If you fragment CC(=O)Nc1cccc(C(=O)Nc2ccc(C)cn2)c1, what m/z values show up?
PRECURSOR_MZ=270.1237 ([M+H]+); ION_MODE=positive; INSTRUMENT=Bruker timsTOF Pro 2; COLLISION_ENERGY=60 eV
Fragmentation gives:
mz: [92.0497, 65.0388, 134.0604, 79.0541, 77.0384, 106.0652, 102.0341, 93.0338, 110.0598, 162.0561]
intensity: [100, 41, 19, 14, 13, 11, 9, 8, 3, 2]
ann: ["C6H6N+", null, "C8H8NO+", "C6H7+", "C6H5+", "C7H8N+", "C7H4N+", null, null, "C9H8NO2+"]
